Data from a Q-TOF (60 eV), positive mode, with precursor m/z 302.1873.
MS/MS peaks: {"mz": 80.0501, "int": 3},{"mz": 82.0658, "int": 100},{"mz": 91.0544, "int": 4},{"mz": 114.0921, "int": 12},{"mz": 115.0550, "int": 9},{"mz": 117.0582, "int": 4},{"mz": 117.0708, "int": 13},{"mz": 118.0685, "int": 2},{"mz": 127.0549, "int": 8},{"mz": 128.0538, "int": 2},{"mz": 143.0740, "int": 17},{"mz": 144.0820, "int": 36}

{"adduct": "[M+H]+", "formula": "C17H23N3O2", "smiles": "COC1CC(C(=O)NCCc2cc3ccccc3[nH]2)N(C)C1"}
